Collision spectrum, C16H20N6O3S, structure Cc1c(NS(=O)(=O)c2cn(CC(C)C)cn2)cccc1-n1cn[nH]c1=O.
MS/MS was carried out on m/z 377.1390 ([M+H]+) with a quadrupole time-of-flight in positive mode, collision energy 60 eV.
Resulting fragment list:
# high [over 30%]
104.050 106.066
# mid [5 to 30%]
77.039 105.057 133.077 148.063 162.067 173.083
